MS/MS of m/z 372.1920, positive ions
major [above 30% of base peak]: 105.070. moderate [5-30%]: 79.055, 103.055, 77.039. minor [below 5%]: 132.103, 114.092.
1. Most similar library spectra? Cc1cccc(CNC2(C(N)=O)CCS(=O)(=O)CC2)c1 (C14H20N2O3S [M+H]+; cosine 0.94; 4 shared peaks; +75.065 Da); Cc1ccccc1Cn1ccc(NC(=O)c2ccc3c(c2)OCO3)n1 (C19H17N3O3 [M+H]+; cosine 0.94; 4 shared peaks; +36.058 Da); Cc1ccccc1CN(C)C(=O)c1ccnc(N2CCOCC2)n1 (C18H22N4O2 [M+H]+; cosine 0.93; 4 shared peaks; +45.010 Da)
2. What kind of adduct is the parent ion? [M+H]+
3. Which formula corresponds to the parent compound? C20H25N3O4
4. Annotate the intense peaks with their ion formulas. 105.070 C8H9+, 103.055 C8H7+, 79.055 C6H7+
5. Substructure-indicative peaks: 77.039 = phenyl
6. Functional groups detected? alcohol, urea, benzene ring, pyridine, morpholine
7. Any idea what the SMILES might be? Cc1ccc(Cn2cccc(NC(=O)N3CC(C)OC(CO)C3)c2=O)cc1
8. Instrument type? Bruker timsTOF Pro 2
9. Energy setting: 60 eV
10. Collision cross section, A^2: 196.6
